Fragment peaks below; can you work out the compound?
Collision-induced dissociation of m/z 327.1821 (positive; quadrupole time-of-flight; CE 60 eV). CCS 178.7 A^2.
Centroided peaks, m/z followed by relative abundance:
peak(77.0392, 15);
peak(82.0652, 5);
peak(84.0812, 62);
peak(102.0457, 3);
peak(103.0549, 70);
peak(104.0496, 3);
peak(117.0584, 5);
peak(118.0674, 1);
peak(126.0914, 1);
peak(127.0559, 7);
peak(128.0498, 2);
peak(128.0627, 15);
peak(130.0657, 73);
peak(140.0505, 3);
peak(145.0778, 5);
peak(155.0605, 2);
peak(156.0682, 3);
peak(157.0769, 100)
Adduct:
[M+H]+
Anyone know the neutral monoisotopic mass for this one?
326.1743
What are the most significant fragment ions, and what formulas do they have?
157.0769 C10H9N2+; 84.0812 C5H10N+; 77.0392 C6H5+
Looking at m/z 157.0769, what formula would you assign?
C10H9N2+
m/z 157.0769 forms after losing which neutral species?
C8H14N2O2
Structurally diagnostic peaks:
84.0812 = tetrahydropyridinium (piperidine type), 77.0392 = phenyl
Write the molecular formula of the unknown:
C18H22N4O2
How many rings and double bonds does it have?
10
Resolved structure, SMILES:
CC(=O)N1CCC(NC(=O)Cn2cc(-c3ccccc3)cn2)CC1
